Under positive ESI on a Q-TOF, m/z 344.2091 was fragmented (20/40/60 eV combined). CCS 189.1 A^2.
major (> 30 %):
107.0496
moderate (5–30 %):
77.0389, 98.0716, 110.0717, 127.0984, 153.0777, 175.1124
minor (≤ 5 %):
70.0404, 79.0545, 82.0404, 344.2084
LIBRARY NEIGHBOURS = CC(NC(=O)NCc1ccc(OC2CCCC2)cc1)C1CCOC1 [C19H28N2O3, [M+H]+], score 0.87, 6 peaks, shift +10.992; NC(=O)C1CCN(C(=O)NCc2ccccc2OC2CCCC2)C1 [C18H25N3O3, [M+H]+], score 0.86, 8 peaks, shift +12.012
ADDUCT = [M+H]+
FORMULA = C18H25N5O2
PRECURSOR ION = C18H26N5O2+
DIAGNOSTIC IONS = 107.0496 = hydroxybenzyl; 77.0389 = phenyl
GROUPS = urea, benzene ring
SMILES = CCn1cnnc1CNC(=O)NCc1ccc(OC2CCCC2)cc1
